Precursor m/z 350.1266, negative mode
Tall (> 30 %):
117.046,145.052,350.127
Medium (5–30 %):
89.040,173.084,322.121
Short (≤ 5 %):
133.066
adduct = [M-H]-
candidate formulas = C18H17N5O3 (+2.1 ppm), C13H26ClN5S2 (+5.9 ppm), C10H24ClF2N5O2S (+9.0 ppm); 65 CHNOPSFCl formulas within 10 ppm
formula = C18H17N5O3
groups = amide; benzene ring
smiles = Cc1cc2c(cc1NC(=O)C(C)n1nnc(-c3ccccc3)n1)OCO2
instrument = Bruker timsTOF Pro 2
collision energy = stepped 20/40/60 eV
ccs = 188.7
